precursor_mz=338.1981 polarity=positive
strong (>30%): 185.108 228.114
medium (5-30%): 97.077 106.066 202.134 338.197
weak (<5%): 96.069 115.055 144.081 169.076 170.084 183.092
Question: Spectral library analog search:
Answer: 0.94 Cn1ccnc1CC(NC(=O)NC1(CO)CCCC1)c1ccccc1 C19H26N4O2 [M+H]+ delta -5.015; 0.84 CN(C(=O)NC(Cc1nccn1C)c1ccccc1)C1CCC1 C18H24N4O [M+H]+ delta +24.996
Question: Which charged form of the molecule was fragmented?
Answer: [M+H]+
Question: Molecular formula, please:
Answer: C19H23N5O
Question: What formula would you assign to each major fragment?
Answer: 228.114 C13H14N3O+, 185.108 C12H13N2+, 97.077 C5H9N2+
Question: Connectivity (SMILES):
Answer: Cn1ccnc1CC(NC(=O)NCCn1cccc1)c1ccccc1
Question: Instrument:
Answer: Bruker timsTOF Pro 2
Question: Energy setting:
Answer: 20/40/60 eV combined
Question: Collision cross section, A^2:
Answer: 179.9
